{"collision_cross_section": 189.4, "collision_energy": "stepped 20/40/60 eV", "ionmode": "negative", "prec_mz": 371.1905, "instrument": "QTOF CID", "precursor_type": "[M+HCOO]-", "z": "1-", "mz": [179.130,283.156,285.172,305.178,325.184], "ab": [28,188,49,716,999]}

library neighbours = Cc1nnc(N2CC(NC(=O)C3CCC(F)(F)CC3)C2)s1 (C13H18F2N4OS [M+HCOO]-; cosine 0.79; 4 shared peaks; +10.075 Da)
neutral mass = 326.1918
candidate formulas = C18H28ClFN2 (-0.6 ppm), C16H24F2N4O (+1.5 ppm), C15H28F2O5 (+5.6 ppm); 27 CHNOPSFCl formulas within 10 ppm
formula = C16H24F2N4O
fragments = 325.184 C16H23F2N4O-; 305.178 C16H22FN4O-; 285.172 C16H21N4O-
rdbe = 6
groups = amide; piperidine; pyrazole
smiles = Cn1nccc1N1CCCC(NC(=O)C2CCCC(F)(F)C2)C1
